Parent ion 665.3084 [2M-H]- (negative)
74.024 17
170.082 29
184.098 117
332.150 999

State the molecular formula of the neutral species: C18H23NO5. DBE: 8. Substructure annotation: carboxylic acid, amide, benzene ring, pyrrolidine. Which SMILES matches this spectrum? O1CCC2(C(=O)O)CN(C(=O)COCCc3ccccc3)CC2C1. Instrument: Bruker timsTOF Pro 2. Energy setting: stepped 20/40/60 eV. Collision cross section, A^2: 266.3.
